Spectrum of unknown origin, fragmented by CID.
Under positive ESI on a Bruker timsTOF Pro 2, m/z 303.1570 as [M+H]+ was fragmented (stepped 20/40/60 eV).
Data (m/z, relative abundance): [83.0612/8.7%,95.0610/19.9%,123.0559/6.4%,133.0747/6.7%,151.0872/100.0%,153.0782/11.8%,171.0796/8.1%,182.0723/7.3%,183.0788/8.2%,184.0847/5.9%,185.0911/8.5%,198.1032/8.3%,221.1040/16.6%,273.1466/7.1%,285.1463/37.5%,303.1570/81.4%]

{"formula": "C14H18N6O2", "smiles": "CNC(=O)c1ccc(NC2CCOC2c2ccnn2C)nn1", "name": "N-methyl-6-{[(2S,3S)-2-(1-methyl-1H-pyrazol-5-yl)oxolan-3-yl]amino}pyridazine-3-carboxamide"}
